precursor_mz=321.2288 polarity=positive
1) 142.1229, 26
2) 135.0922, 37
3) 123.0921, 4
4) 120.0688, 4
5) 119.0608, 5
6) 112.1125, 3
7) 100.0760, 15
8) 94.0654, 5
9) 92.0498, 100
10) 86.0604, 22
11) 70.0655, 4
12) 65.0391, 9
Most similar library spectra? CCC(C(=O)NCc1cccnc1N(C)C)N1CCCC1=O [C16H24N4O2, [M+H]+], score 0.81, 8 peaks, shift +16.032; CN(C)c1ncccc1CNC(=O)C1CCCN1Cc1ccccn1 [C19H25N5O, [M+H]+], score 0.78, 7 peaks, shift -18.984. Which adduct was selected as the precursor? [M+H]+. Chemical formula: C17H28N4O2. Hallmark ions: 100.0760 = methylene-morpholinium. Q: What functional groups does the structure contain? amide; tertiary amine; pyridine; morpholine. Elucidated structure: CCCCN1CCOCC1C(=O)NCc1cccnc1N(C)C. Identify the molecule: 4-butyl-N-{[2-(dimethylamino)pyridin-3-yl]methyl}morpholine-3-carboxamide. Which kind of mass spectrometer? Bruker timsTOF Pro 2. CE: 60 eV. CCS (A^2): 178.1.
